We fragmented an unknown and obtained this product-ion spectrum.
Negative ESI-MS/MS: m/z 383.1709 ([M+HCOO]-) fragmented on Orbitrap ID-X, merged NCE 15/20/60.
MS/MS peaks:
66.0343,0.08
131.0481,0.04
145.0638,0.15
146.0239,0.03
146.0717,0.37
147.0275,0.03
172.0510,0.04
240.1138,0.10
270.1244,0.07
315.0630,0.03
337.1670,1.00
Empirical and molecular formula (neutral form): C19H22N4O2. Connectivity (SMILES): Cc1nc2ccc(NC(=O)CC3(n4cccc4)CCOCC3)cc2[nH]1.
